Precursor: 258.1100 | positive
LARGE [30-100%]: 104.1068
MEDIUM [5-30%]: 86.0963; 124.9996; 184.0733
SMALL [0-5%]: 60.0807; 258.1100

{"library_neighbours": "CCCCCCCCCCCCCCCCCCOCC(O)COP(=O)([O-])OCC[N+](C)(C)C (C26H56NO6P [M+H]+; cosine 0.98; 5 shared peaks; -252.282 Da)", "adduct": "[M]+", "formula": "C8H21NO6P+", "fragments": "184.0733 C5H15NO4P+, 124.9996 C2H6O4P+, 104.1068 C5H14NO+, 86.0963 C5H12N+, 60.0807 C3H10N+", "class": "Glycerophospholipids / Glycerophosphocholines", "name": "Choline Alfoscerate", "smiles": "C[N+](C)(C)CCOP(=O)(O)OCC(O)CO", "instrument": "Orbitrap ID-X", "collision_energy": "NCE 30"}
